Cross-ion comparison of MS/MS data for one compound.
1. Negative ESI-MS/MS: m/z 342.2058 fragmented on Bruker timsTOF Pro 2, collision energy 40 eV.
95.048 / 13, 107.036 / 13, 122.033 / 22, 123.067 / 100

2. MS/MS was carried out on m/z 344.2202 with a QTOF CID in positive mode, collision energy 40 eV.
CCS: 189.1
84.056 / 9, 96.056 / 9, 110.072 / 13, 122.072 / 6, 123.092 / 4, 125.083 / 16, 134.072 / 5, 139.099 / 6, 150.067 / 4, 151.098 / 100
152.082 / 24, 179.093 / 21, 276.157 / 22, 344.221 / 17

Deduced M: 343.2131 from 342.2058 as [M-H]-; 343.2129 from 344.2202 as [M+H]+.
Determine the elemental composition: C17H25N7O. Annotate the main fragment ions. from the [M-H]- precursor, 123.067 C5H7N4-, 107.036 C4H3N4-. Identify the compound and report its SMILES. Cc1c(NC(=O)C2Cn3c(C)nnc3CN2C)cnn1C1CCCC1.
